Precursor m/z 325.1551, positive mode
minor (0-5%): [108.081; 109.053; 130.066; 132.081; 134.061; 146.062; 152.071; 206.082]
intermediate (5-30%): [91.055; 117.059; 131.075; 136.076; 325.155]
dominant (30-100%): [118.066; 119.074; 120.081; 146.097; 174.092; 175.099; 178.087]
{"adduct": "[M+H]+", "neutral_mass": "324.1474", "formula": "C19H20N2O3", "smiles": "CC(=O)Nc1ccc(OC(C)C(=O)N2CCc3ccccc32)cc1", "instrument": "Bruker timsTOF Pro 2", "collision_energy": "stepped 20/40/60 eV", "ccs": "183.1"}
